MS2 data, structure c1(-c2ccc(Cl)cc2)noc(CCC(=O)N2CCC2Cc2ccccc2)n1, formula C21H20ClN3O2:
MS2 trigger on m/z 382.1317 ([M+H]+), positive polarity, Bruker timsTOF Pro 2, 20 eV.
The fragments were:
91.0544;9 (C7H7+) | 100.0396;20 | 124.0765;4 (C7H10NO+) | 131.0859;100 (C10H11+) | 148.1124;6 (C10H14N+)
152.0713;4 | 207.0325;14 (C10H8ClN2O+) | 230.1183;88 | 235.0274;37 (C11H8ClN2O2+) | 252.0534;6 (C11H11ClN3O2+)
264.0533;2 (C12H11ClN3O2+) | 382.1327;56 (C21H21ClN3O2+)
CCS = 194.0
